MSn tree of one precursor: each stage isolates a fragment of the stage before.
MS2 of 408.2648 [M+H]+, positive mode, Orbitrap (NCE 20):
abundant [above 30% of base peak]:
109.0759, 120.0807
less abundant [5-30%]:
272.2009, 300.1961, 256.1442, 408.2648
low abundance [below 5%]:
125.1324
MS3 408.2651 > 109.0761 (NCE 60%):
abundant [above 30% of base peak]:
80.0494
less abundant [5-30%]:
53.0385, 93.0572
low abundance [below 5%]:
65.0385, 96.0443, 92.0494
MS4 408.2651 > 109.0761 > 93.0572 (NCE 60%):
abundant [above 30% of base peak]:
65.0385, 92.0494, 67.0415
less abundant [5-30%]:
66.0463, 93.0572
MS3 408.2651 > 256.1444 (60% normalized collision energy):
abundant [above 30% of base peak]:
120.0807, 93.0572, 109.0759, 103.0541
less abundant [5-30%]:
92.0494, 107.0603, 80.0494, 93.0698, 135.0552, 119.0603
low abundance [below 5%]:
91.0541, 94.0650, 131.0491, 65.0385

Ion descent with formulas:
C25H34N3O2+ -(C19H25NO2)-> C6H9N2+ -(H2N)-> C6H7N+
C25H34N3O2+ -(C10H16O)-> C15H18N3O+
Formula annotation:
C25H33N3O2
To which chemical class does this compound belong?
Organic acids and derivatives > Carboxylic acids and derivatives
Enter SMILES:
CC(C)C1CCC(C(=O)NC(Cc2ccccc2)C(=O)NCc2cccnc2)CC1
